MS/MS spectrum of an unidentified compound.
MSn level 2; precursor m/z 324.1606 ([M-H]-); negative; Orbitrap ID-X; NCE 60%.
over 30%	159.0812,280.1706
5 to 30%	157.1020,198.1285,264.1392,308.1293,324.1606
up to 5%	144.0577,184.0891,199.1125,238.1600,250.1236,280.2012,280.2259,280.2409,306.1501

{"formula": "C20H23NO3", "smiles": "Cc1cc(C)c(-c2c(O)[nH]c3c(c2=O)C(=O)CC(C)(C)C3)c(C)c1"}
